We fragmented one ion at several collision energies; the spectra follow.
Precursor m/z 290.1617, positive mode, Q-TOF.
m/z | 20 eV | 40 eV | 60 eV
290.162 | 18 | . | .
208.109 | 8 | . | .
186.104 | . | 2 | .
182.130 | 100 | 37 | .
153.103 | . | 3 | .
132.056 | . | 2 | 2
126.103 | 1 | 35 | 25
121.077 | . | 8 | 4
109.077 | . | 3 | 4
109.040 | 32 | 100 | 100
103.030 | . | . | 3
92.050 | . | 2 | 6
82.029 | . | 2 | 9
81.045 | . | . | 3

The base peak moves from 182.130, C9H16N3O+, at the lowest energy to 109.040, C5H5N2O+, at the highest.
- Ion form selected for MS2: [M+H]+
- Which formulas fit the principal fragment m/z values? 182.130 C9H16N3O+, 126.103 C6H12N3+, 109.040 C5H5N2O+
- Formula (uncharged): C14H19N5O2
- Give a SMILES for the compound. CCc1nc(C2CCCN(C(=O)c3cn[nH]c3C)C2)no1
- Which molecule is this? 3-(5-ethyl-1,2,4-oxadiazol-3-yl)-1-(5-methyl-1H-pyrazole-4-carbonyl)piperidine
